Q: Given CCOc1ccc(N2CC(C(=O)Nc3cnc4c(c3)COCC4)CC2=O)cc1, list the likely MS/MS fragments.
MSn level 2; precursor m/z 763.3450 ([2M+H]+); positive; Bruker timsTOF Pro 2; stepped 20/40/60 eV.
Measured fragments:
382.177 / 999, 233.092 / 212, 205.097 / 54
CCS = 278.0
